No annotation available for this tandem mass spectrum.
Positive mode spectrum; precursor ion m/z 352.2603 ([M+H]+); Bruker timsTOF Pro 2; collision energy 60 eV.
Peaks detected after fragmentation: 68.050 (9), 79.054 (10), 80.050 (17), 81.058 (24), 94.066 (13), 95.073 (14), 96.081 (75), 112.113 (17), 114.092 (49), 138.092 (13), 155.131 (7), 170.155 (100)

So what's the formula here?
C19H33N3O3
Give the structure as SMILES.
CCC(NC(=O)C(C(C)C)N1CC(C)OC(C)C1)c1c(C)noc1C
